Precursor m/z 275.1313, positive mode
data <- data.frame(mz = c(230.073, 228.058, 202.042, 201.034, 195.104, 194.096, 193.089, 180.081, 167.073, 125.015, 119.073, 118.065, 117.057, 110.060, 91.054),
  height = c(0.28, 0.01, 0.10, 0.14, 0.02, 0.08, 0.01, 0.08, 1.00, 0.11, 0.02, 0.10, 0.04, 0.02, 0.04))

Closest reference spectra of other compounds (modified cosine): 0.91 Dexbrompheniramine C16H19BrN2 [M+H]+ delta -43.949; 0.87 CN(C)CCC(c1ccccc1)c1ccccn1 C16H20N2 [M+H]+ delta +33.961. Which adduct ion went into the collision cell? [M+H]+. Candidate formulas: C11H16F2N4O2 (-0.4 ppm), C16H19ClN2 (+1.3 ppm), C6H17ClF2N8 (+2.7 ppm), C14H18N4S (-4.4 ppm); 10 CHNOPSFCl formulas within 5 ppm. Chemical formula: C16H19ClN2. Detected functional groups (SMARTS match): tertiary amine, benzene ring, pyridine, aryl chloride. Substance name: Dexchlorpheniramine. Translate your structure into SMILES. c1ccnc(C(CCN(C)C)c2ccc(Cl)cc2)c1. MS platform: Orbitrap ID-X. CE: NCE 60.
